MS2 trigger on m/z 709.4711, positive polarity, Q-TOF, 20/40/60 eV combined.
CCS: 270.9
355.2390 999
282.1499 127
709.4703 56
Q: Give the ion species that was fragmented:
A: [2M+H]+
Q: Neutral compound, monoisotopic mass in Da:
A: 354.2307
Q: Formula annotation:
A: C22H30N2O2
Q: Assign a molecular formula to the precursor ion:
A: C44H61N4O4+
Q: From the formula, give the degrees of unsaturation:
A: 9
Q: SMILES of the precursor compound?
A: CCN(CC)C(=O)c1cccc(NC(=O)C23CC4CC(CC(C4)C2)C3)c1
